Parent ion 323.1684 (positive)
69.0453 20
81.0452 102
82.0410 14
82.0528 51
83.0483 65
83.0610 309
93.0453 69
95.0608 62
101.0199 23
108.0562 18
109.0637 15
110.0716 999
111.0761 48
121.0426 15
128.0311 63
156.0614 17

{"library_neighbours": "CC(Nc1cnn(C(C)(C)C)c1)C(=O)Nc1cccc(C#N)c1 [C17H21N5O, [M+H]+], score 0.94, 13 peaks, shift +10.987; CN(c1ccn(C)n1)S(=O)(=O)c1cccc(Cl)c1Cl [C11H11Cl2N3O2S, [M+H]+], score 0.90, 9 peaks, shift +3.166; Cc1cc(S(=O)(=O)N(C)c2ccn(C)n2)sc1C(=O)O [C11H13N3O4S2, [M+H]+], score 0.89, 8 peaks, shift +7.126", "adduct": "[M+H]+", "formula": "C16H20F2N4O", "fragments": "128.0311 C6H4F2N+; 110.0716 C5H8N3+; 95.0608 C5H7N2+", "groups": "amide; benzene ring; pyrazole; aryl fluoride", "smiles": "CC(Nc1cnn(C(C)(C)C)c1)C(=O)Nc1ccc(F)cc1F", "instrument": "Bruker timsTOF Pro 2", "collision_energy": "60 eV", "ccs": "179.8"}
